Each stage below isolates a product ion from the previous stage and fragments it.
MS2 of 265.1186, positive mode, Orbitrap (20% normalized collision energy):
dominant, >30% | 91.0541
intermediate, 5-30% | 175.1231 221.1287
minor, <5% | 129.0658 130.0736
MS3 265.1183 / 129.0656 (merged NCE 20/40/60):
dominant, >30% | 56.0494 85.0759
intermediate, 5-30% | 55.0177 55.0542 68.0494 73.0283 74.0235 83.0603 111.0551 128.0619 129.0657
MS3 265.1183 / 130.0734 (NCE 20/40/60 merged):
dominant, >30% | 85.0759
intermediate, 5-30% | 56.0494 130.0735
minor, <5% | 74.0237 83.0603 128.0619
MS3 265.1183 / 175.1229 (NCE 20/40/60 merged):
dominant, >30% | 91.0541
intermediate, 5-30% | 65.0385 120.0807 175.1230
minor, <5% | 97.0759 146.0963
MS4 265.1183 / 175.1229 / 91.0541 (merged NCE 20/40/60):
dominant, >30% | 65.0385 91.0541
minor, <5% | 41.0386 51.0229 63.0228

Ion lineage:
C13H17N2O4+, minus C8H8O2 gives C5H9N2O2+
C13H17N2O4+, minus C8H7O2 gives C5H10N2O2+
C13H17N2O4+, minus C2H2O4 gives C11H15N2+, minus C4H8N2 gives C7H7+
1. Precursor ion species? [M+H]+
2. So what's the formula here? C13H16N2O4
3. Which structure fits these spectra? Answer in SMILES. O=C(O)C1CCCN(C(=O)OCc2ccccc2)N1
